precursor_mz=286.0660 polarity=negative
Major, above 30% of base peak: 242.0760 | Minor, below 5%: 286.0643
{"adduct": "[M-H]-", "formula": "C14H13N3O2S", "precursor_ion": "C14H12N3O2S-", "fragments": "242.0760 C13H12N3S-", "neutral_losses": "CO2 (carbon dioxide) to 242.0760", "rdbe": "10", "smiles": "OC(=O)c1cc(-c2cccs2)nc2c1cnn2C(C)C", "instrument": "Bruker timsTOF Pro 2", "collision_energy": "20 eV", "ccs": "171.2"}
